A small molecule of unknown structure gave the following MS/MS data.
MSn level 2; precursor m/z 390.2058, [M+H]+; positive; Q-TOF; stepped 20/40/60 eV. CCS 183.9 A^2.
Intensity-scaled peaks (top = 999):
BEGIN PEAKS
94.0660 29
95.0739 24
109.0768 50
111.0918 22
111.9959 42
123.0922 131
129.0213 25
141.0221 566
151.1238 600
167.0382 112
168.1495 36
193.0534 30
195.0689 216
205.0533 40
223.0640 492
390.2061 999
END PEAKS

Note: [M+H]+ assumed; M = 390.2058 - 1.0073 = 389.1985 Da.
Mass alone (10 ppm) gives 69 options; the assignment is C20H28ClN5O, error +0.7 ppm, RDBE 9.
Observed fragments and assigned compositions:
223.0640 C11H12ClN2O+, loss of C9H17N3
195.0689 C10H12ClN2+, loss of C10H17N3O
167.0382 C8H8ClN2+, loss of C12H21N3O
151.1238 C9H15N2+, loss of C11H14ClN3O
141.0221 C6H6ClN2+, loss of C14H23N3O
123.0922 C7H11N2+, loss of C13H18ClN3O
109.0768 C6H9N2+, loss of C14H20ClN3O
These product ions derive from Cc1nn(C)c(C)c1CC(C)NC(=O)C1CCN(c2ccc(Cl)cn2)CC1, molecular formula C20H28ClN5O.
Remember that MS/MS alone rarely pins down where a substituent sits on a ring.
